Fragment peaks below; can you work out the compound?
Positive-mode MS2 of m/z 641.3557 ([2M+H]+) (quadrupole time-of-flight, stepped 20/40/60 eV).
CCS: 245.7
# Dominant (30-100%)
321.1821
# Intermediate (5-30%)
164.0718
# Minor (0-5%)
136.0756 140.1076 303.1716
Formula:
C17H24N2O4
Which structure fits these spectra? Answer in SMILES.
CC(C)c1cc(C(=O)N2CCCCC2CCC(=O)O)cc(O)n1
